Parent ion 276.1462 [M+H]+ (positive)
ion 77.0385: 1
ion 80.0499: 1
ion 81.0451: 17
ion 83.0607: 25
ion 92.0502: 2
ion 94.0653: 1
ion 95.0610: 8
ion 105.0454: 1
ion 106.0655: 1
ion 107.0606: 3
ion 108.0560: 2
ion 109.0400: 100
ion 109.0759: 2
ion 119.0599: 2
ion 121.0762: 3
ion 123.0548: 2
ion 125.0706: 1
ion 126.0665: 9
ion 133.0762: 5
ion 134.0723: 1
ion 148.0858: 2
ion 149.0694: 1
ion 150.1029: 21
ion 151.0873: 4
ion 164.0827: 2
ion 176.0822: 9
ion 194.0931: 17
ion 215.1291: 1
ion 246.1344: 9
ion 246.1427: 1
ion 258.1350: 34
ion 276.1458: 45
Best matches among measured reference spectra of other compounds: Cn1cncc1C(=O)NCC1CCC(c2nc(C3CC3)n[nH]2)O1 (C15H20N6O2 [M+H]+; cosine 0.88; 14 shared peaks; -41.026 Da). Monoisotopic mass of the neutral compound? 275.1382. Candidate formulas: C13H17N5O2 (+2.5 ppm), C8H18ClN9 (+5.6 ppm), C12H21NO6 (+7.4 ppm); 12 CHNOPSFCl formulas within 10 ppm. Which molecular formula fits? C13H17N5O2. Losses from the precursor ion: H2O (water) to 258.1350. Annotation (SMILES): c1ncc(C(=O)NC2CCOC2c2cnn(C)c2)n1C. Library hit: 1-methyl-N-[(2R,3S)-2-(1-methyl-1H-pyrazol-4-yl)oxolan-3-yl]-1H-imidazole-5-carboxamide. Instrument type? Bruker timsTOF Pro 2. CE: 20/40/60 eV combined. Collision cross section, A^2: 171.5.
